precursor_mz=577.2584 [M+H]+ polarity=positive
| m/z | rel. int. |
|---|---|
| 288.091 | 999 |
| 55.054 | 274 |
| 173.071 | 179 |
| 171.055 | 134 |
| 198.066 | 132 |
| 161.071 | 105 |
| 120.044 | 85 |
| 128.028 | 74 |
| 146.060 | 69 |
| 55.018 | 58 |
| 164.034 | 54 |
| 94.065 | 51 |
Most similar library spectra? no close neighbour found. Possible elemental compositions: C30H36N6O4S (-1.3 ppm), C26H37F4N4O4P (+3.9 ppm), C25H46ClFO9S (-4.1 ppm), C25H48Cl2FN2O3PS (+4.7 ppm); 247 CHNOPSFCl formulas within 5 ppm. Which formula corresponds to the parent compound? C30H36N6O4S. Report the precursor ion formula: C30H37N6O4S+. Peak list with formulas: 288.091 C13H14N5OS+; 173.071 C10H9N2O+; 171.055 C10H7N2O+; 161.071 C9H9N2O+; 55.054 C4H7+. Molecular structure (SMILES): CCOC(=O)c1cccc(NC(=O)CCCCCCCSc2nnc(Cc3nn(C)c(=O)c4ccccc34)n2C)c1. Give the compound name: IL-15-IN-1. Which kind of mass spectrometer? Orbitrap ID-X. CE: NCE 60%.
